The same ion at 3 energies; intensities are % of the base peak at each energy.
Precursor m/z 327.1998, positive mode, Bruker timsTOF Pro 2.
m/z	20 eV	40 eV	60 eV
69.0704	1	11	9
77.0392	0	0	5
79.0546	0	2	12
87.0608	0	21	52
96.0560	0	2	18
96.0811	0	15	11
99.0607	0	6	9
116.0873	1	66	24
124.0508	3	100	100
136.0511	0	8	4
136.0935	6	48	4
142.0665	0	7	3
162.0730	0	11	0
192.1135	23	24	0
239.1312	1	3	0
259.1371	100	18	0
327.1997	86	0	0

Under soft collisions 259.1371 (C11H17F2N4O+) leads; under hard collisions 124.0508 (C5H6N3O+) leads.
Ionized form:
[M+H]+
Suggest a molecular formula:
C16H24F2N4O
Proposed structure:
Cc1cc(NC(=O)N2CCCC(F)(F)CC2)nn1C(C)C1CC1
